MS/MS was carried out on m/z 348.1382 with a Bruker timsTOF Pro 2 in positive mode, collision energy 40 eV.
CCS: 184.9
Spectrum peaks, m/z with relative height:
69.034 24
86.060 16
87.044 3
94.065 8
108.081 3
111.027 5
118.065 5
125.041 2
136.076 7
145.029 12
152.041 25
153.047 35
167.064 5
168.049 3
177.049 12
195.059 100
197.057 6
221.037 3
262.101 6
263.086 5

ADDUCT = [M+H]+
FORMULA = C17H21N3O3S
GROUPS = amide, furan, thiazole
NAME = 4-(cyclopropylformamido)-N-[4-(2,5-dimethylfuran-3-yl)-1,3-thiazol-2-yl]butanamide
SMILES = Cc1cc(-c2csc(NC(=O)CCCNC(=O)C3CC3)n2)c(C)o1
